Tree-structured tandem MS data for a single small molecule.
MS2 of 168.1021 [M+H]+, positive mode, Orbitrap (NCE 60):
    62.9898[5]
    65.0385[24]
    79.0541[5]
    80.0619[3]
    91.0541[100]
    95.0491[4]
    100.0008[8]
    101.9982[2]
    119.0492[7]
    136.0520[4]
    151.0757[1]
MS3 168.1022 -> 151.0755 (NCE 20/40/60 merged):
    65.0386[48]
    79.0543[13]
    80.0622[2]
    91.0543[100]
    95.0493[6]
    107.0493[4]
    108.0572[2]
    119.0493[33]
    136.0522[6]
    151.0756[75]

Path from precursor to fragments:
C9H14NO2+ -(H3N)-> C9H11O2+
Formula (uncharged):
C9H13NO2
Class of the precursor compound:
Benzenoids > Phenols > Methoxyphenols
Enter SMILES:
COc1cc(CCN)ccc1O
Which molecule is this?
4-(2-Aminoethyl)-2-methoxyphenol
